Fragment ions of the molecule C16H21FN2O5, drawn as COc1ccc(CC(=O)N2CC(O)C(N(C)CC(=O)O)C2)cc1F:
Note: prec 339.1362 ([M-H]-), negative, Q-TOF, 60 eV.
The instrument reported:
66.035:4 75.025:4 88.041:8 95.031:5 103.019:15 111.025:5 122.017:7 123.025:41 124.033:100 127.087:9 138.035:4 150.012:40 151.020:27 162.036:12 173.092:4 176.051:8 180.046:4 218.062:17 236.073:4 263.122:6
Ion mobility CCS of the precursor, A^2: 186.3
